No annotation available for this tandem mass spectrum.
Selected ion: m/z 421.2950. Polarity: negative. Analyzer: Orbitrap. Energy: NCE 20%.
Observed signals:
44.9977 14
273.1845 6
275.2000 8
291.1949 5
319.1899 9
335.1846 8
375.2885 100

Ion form [M+HCOO]-; neutral M computed as 421.2950 - 44.9982 = 376.2968.
5 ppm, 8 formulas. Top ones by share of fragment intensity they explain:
C22H42F2S -1.9 ppm, 91%
C24H40O3 -2.5 ppm, 100%
C17H40N6OS -4.3 ppm, 88%
Consensus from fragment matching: C24H40O3 (-2.5 ppm error, RDBE 5).
Consistent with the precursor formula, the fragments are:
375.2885 C24H39O3-, loss of formic acid from the adduct (CH2O2)
275.2000 C18H27O2-, loss of C7H14O3
273.1845 C18H25O2-, loss of C7H16O3
44.9977 CHO2-, loss of C24H40O3
Which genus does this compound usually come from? Homo
Which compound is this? Lithocholic acid, C24H40O3, SMILES C(C)(CCC(=O)O)C1CCC2C3CCC4CC(O)CCC4(C)C3CCC12C.
Record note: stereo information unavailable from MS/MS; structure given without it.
